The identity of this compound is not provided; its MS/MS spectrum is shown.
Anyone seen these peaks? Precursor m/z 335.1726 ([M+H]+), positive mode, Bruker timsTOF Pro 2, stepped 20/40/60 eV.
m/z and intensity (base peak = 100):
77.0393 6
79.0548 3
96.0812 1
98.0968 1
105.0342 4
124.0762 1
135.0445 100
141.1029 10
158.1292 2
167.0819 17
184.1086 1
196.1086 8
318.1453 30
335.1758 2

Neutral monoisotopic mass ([M+H]+): 335.1726 - 1.0073 = 334.1653 Da
Formula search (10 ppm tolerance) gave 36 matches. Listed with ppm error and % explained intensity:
C16H22N4O4 +3.6 ppm, 100%
C14H19FN8O -3.8 ppm, 100%
C16H23ClN6 -5.8 ppm, 95%
C10H23N8O3P +6.7 ppm, 100%
C15H25F2N2O2P +9.4 ppm, 100%
Equal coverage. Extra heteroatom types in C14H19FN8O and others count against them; C16H22N4O4 stands (+3.6 ppm, RDBE 8).
Going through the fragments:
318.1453 C16H20N3O4+, loss of ammonia (H3N)
196.1086 C9H14N3O2+, loss of C7H9NO2
167.0819 C8H11N2O2+, loss of C8H12N2O2
141.1029 C7H13N2O+, loss of C9H10N2O3
135.0445 C8H7O2+, loss of C8H16N4O2; methylenedioxybenzyl or methoxybenzoyl
105.0342 C7H5O+, loss of C9H18N4O3
77.0393 C6H5+, loss of C10H18N4O4; phenyl
Structural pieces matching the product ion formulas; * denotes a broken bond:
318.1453 *C(=O)NCC1CCCN(C(=O)NCc2ccc3c(c2)OCO3)C1
196.1086 *CNC(=O)N1CCCC(CNC(*)=O)C1
167.0819 *C(=O)NCC1CCCN(C(*)=O)C1
135.0445 *Cc1ccc2c(c1)OCO2
The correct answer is N-[(1,3-dioxaindan-5-yl)methyl]-3-[(carbamoylamino)methyl]piperidine-1-carboxamide, C16H22N4O4, SMILES NC(=O)NCC1CCCN(C(=O)NCc2ccc3c(c2)OCO3)C1.
Stereo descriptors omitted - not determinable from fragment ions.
